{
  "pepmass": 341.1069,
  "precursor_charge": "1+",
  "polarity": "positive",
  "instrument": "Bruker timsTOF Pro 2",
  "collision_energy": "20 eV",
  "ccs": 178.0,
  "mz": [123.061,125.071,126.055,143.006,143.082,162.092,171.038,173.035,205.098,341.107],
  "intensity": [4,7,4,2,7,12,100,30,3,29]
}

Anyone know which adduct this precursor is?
[M+H]+
What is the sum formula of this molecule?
C16H18ClFN2O3
Substructures:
amide, imide, benzene ring, aryl fluoride, aryl chloride
Suggested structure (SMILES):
c1cc(Cl)cc(F)c1C(C)(C)C(=O)NCCN1C(=O)CCC1=O
Which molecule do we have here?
2-(4-chloro-2-fluorophenyl)-N-[2-(2,5-dioxopyrrolidin-1-yl)ethyl]-2-methylpropanamide
